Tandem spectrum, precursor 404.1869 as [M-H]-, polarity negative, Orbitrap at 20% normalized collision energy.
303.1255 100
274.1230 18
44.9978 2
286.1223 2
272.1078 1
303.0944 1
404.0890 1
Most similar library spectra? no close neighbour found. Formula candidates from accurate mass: C25H27NO4 (+0.4 ppm), C20H30F3NO2S (-1.9 ppm), C17H31F4NO3S (-4.7 ppm); 47 CHNOPSFCl formulas within 5 ppm. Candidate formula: C25H27NO4. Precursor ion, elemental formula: C25H26NO4-. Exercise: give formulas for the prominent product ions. 303.1255 C20H17NO2-; 274.1230 C19H16NO-. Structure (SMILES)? C1CCOc2ccc(-c3c(C(OC(C)(C)C)C(=O)O)c(C)nc4ccccc34)cc21.
